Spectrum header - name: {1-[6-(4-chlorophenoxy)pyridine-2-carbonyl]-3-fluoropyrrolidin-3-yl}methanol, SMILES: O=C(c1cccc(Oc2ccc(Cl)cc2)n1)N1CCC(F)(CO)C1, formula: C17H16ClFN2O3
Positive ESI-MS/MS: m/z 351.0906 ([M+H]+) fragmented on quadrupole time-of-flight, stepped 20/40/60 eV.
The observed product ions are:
111.0001[170] C6H4Cl+|141.0574[115]|149.0157[94]
176.0262[104] C10H7ClN+|204.0214[1000] C11H7ClNO+|232.0164[88] C12H7ClNO2+
301.0742[127] C16H14ClN2O2+|351.0910[677] C17H17ClFN2O3+
CCS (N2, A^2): 183.4
